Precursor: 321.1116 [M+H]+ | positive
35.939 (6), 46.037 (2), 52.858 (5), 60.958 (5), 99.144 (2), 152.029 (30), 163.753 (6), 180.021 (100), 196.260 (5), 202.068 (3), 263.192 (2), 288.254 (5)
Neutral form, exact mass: 320.1040. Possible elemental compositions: C15H17ClN4O2 (+1.0 ppm), C12H17FN2O7 (+7.3 ppm), C12H20F4O3S (-8.1 ppm), C8H11F3N10O (-8.2 ppm), C8H22ClN4O5P (+8.4 ppm); 72 CHNOPSFCl formulas within 10 ppm. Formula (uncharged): C15H17ClN4O2. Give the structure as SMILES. CC1CN(C(=O)c2cn(-c3ccc(Cl)cc3)nn2)CC(C)O1. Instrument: Bruker timsTOF Pro 2. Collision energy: 40 eV. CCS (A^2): 258.6.
